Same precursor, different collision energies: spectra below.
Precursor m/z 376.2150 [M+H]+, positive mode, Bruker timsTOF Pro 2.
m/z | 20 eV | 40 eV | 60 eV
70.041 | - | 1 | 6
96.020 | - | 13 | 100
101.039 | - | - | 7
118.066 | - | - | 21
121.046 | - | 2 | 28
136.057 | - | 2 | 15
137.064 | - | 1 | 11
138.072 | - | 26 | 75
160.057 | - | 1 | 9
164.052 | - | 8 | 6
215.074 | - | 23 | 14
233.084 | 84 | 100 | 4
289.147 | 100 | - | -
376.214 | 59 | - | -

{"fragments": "289.147 C15H18FN4O+; 233.084 C11H10FN4O+; 215.074 C11H8FN4+; 138.072 C8H9FN+; 137.064 C8H8FN+; 136.057 C8H7FN+; 121.046 C8H6F+", "formula": "C19H26FN5O2", "smiles": "c1cc(F)ccc1C(CNC(=O)c1ncn(C(C)(C)C)n1)N1CCOCC1"}
